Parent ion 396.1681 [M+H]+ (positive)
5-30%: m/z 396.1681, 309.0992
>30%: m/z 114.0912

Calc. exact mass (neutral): 395.1594
Neutral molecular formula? C20H21N5O4
Structural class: Benzimidazoles
Give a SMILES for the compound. c1c(C(=O)Nc2nc3ccccc3n2CCN2CCOCC2)cccc1[N+](=O)[O-]
Name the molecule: IRAK-1-4 Inhibitor I
Instrument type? Orbitrap ID-X
Collision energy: 20% (normalized)
